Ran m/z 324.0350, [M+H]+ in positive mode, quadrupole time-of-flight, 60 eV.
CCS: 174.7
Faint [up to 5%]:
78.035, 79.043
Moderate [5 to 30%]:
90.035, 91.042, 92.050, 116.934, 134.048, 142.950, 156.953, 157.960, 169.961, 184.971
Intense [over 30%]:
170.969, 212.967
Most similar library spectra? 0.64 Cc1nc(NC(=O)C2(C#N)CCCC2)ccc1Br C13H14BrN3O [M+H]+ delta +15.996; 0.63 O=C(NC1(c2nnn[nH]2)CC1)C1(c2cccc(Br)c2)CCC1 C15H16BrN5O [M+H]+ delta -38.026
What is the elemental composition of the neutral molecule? C13H14BrN3O2
Exercise: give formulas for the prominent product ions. 212.967 C7H6BrN2O+, 170.969 C6H6BrN+, 92.050 C6H6N+
Which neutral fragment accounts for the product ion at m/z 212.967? C6H9NO
Can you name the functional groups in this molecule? amide, pyridine, aryl bromide
Give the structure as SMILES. CCCc1cc(C(=O)NCc2cncc(Br)c2)no1
